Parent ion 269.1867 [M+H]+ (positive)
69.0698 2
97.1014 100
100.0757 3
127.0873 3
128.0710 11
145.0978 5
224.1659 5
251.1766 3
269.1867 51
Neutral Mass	268.1787
Formula	C14H24N2O3
Precursor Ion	C14H25N2O3+
Fragments	145.0978 C6H13N2O2+; 128.0710 C6H10NO2+; 97.1014 C7H13+
Smiles	CCC1(C(=O)NCC2CCC(C(N)=O)O2)CCCC1
Instrument	Bruker timsTOF Pro 2
Collision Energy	20/40/60 eV combined
Ccs	162.3
